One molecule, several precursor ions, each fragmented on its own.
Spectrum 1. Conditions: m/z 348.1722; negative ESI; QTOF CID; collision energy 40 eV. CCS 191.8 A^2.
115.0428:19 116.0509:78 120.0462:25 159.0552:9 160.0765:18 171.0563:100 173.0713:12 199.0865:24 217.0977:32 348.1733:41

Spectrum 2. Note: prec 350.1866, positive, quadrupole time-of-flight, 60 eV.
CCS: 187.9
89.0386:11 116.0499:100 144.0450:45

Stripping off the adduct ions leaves 349.1795 from 348.1722 as [M-H]-, 349.1793 from 350.1866 as [M+H]+.
Formula: C21H23N3O2
Fragments: from the [M+H]+ precursor, 144.0450 C9H6NO+; 116.0499 C8H6N+; 89.0386 C7H5+
Smiles: N1(c2cccc(OC)c2)CCC(CNC(=O)c2ccc3cc[nH]c3c2)C1
